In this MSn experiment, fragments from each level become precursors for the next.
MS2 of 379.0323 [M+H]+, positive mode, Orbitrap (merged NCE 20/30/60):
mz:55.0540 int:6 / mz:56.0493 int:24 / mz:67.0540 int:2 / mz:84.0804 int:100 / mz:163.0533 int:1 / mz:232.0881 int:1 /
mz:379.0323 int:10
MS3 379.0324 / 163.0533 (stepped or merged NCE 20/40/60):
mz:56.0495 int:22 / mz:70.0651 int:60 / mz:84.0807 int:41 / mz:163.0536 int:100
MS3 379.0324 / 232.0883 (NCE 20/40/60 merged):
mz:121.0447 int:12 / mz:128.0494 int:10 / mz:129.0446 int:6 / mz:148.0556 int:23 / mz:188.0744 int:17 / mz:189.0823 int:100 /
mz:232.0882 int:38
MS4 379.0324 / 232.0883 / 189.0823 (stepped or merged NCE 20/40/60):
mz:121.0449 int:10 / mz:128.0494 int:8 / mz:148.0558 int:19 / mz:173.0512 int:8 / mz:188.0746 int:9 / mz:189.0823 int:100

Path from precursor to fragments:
C13H20BrN2O4S+, minus C8H9BrO2 gives C5H11N2O2S+
C13H20BrN2O4S+, minus C4H4BrO gives C9H16N2O3S+, minus CHNO gives C8H15NO2S+
Molecular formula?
C13H19BrN2O4S
Structure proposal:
COc1cc(S(=O)(=O)NC2CCCNC2)c(OC)cc1Br
